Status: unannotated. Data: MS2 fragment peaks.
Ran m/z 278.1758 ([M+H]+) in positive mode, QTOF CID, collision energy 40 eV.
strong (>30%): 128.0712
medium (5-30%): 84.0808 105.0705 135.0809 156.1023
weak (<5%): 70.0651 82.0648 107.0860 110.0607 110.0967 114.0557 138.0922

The [M+H]+ assignment implies a neutral mass of 278.1758 - 1.0073 = 277.1685 Da.
Formula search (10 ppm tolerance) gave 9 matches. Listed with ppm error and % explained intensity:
C13H24FNO4 -1.5 ppm, 81%
C16H23NO3 +2.6 ppm, 98%
C10H24N5O2P +6.4 ppm, 87%
C9H20FN7O2 +8.2 ppm, 87%
Preferred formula C16H23NO3 -- +2.6 ppm, RDBE 6, strongest fragment support.
Top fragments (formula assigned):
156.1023 C8H14NO2+, loss of C8H10O
135.0809 C9H11O+, loss of C7H13NO2
128.0712 C6H10NO2+, loss of C10H14O
110.0607 C6H8NO+, loss of C10H16O2
105.0705 C8H9+, loss of C8H15NO3
84.0808 C5H10N+, loss of C11H14O3
82.0648 C5H8N+, loss of C11H16O3
Each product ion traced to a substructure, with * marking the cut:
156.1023 *CCCN1CCC(C(=O)O)C1
135.0809 *COc1cc(C)ccc1C
128.0712 *CN1CCC(C(=O)O)C1
110.0607 *CN1CCC(C(*)=O)C1
It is 1-[3-(2,5-dimethylphenoxy)propyl]pyrrolidine-3-carboxylic acid, C16H23NO3; SMILES string Cc1ccc(C)c(OCCCN2CCC(C(=O)O)C2)c1.
